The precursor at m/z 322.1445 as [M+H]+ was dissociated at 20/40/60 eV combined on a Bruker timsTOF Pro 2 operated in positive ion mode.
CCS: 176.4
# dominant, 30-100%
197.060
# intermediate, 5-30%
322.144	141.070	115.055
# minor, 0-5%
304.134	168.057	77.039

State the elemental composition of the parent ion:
C20H20NO3+
Main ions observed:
197.060 C13H9O2+, 141.070 C11H9+, 77.039 C6H5+
What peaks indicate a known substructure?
77.039 = phenyl
Best-fit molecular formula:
C20H19NO3
What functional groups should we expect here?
amide; alcohol; benzene ring; piperidine; alkyne
Translate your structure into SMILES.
C#CC1(O)CCN(C(=O)c2ccccc2Oc2ccccc2)CC1
